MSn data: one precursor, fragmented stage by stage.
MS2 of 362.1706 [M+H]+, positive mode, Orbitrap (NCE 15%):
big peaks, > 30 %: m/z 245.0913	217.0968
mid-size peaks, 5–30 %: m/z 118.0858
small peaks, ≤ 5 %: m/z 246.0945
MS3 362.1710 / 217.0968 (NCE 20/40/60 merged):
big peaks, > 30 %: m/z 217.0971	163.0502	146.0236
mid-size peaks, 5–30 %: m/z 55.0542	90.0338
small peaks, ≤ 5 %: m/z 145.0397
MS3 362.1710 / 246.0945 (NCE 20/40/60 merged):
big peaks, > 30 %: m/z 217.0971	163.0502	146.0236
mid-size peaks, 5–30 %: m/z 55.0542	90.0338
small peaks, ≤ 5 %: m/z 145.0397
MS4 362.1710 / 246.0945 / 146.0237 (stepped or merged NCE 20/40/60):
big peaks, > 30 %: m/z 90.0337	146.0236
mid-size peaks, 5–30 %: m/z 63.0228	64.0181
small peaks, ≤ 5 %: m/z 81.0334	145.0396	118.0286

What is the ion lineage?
C18H24N3O5+, minus C6H11NO3 gives C12H13N2O2+
Empirical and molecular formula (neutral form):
C18H23N3O5
Common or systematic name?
(S)-2-((S)-2-(2,4-dioxo-1,2-dihydroquinazolin-3(4H)-yl)-3-methylbutanamido)-3-methylbutanoic acid
Which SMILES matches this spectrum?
CC(C)C(NC(=O)C(C(C)C)n1c(=O)[nH]c2ccccc2c1=O)C(=O)O
